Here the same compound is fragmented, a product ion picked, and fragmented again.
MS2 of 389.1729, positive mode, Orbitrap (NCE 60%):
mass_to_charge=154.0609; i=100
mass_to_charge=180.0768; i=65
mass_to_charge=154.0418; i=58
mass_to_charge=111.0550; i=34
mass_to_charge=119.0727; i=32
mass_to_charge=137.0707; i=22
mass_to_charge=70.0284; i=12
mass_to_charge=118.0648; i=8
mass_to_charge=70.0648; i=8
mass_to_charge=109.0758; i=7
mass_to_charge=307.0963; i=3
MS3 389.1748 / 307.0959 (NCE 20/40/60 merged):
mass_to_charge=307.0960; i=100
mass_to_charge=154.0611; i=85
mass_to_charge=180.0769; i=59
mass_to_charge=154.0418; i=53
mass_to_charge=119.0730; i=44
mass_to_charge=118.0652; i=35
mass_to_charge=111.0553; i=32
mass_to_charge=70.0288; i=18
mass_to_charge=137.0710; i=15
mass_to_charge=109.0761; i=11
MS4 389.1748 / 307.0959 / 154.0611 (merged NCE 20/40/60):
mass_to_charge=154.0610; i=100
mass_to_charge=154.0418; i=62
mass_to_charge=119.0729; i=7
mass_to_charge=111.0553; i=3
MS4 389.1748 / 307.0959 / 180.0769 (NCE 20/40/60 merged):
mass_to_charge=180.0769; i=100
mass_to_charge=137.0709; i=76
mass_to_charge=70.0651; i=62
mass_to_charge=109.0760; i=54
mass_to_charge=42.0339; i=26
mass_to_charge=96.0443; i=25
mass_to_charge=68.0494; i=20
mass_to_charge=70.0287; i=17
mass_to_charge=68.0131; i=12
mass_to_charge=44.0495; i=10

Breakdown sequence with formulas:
C20H26ClN4O2+, minus C6H10 gives C14H16ClN4O2+, minus C8H8ClN gives C6H8N3O2+
C20H26ClN4O2+, minus C6H10 gives C14H16ClN4O2+, minus C6H6ClN gives C8H10N3O2+
Q: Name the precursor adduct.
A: [M+H]+
Q: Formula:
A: C20H25ClN4O2
Q: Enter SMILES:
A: O=c1cc(N2CCN(c3cccc(Cl)c3)CC2)[nH]c(=O)n1C1CCCCC1
